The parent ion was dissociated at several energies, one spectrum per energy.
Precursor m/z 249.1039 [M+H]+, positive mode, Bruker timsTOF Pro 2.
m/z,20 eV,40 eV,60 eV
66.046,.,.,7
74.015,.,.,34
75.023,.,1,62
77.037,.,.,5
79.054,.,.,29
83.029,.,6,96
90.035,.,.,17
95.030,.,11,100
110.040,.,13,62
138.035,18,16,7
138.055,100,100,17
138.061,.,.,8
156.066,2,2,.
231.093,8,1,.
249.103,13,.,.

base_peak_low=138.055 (C7H8NO2+); base_peak_high=95.030 (C6H4F+)
FRAGMENTS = 138.055 C7H8NO2+, 138.035 C7H5FNO+, 110.040 C6H5FN+, 95.030 C6H4F+, 79.054 C6H7+, 75.023 C6H3+, 74.015 C6H2+
FORMULA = C13H13FN2O2
SMILES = CC(C)c1cc(C(=O)Nc2cccc(F)c2)no1
